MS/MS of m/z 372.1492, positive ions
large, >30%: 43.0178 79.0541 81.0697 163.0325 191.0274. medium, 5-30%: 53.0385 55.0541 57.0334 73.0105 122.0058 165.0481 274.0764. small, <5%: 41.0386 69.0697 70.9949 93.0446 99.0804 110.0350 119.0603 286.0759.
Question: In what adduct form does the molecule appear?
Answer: [M+H]+
Question: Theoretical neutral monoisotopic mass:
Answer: 371.1416
Question: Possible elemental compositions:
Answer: C16H15F2N9 (+0.2 ppm), C18H21N5O2S (+0.9 ppm), C12H27Cl2N7S (-1.7 ppm), C13H16F3N9O (-2.9 ppm); 36 CHNOPSFCl formulas within 5 ppm
Question: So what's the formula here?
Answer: C18H21N5O2S
Question: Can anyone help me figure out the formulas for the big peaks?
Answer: 191.0274 C9H7N2OS+; 81.0697 C6H9+; 43.0178 C2H3O+
Question: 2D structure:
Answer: Cc1nc(-n2cccc2)sc1C(=O)Nc1cnn(CC2CCCCO2)c1
Question: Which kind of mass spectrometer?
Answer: Orbitrap ID-X
Question: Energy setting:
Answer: NCE 60
